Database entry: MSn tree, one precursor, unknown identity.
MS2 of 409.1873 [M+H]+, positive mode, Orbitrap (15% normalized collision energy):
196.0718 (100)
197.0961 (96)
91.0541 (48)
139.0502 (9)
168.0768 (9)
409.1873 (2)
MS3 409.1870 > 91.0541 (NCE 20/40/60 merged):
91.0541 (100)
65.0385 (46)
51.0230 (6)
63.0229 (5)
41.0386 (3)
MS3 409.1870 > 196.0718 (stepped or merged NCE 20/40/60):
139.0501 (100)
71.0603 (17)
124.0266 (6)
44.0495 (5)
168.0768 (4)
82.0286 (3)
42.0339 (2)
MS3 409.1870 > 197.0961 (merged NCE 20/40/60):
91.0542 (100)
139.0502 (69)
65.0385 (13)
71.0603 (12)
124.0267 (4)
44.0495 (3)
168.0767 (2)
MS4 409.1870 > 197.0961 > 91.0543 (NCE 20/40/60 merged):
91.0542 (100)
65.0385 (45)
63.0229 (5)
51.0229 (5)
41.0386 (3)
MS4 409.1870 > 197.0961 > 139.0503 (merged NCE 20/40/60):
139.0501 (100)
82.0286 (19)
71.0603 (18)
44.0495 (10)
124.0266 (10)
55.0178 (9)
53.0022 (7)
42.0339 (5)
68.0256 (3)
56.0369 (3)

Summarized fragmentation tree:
C22H25N4O4+ -(C15H18N4O4)-> C7H7+
C22H25N4O4+ -(C14H15NO)-> C8H10N3O3+
C22H25N4O4+ -(C8H12N4O3)-> C14H13O+ -(C7H6O)-> C7H7+
- Assigned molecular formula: C22H24N4O4
- In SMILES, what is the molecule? COc1nn(C)cc1C(=O)NCC(=O)NCc1ccc(OCc2ccccc2)cc1
